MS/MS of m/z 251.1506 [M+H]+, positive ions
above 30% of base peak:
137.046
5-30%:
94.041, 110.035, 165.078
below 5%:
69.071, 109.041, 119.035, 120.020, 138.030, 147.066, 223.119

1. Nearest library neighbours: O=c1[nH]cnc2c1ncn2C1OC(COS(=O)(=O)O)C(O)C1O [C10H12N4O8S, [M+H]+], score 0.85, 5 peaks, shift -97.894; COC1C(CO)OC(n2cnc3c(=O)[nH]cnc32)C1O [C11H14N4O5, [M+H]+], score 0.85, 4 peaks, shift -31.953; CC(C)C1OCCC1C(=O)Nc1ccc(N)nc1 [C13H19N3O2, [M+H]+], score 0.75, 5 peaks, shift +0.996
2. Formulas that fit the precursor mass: C12H18N4O2 (+1.4 ppm), C9H19FN4O3 (-3.2 ppm), C12H26OS2 (+3.3 ppm), C7H19ClN8 (+4.8 ppm), C11H22O6 (+6.7 ppm); 7 CHNOPSFCl formulas within 10 ppm
3. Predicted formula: C12H18N4O2
4. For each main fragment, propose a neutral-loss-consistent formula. 165.078 C7H9N4O+, 137.046 C5H5N4O+, 120.020 C5H2N3O+
5. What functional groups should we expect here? alcohol; pyrazole; pyrimidine
6. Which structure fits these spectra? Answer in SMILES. CCn1ncc2c(=O)n(CCC(C)(C)O)cnc21
7. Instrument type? Bruker timsTOF Pro 2
8. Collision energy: 40 eV
9. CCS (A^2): 159.6
